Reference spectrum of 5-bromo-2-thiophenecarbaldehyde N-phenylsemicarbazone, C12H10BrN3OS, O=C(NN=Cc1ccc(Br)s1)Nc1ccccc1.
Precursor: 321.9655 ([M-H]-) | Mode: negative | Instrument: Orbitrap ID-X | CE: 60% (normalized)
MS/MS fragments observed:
m/z 78.9182, 100; 94.9954, 7; 123.0015, 12
